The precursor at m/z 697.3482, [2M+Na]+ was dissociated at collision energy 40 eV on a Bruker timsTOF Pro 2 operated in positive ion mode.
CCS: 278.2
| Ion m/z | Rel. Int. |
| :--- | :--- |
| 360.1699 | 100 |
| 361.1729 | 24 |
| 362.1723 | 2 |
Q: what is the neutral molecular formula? C20H23N3O2.
